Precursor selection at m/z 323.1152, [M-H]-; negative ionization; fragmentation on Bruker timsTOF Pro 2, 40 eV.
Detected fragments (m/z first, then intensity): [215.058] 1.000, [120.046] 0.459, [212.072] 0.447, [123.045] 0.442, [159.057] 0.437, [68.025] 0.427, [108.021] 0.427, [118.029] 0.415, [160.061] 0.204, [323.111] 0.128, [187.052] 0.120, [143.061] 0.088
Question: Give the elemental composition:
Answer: C17H16N4O3
Question: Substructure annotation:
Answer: amide; methoxy; benzene ring
Question: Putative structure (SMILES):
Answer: c1(OC)ccccc1Oc1ccc(CNC(=O)c2c[nH]nn2)cc1
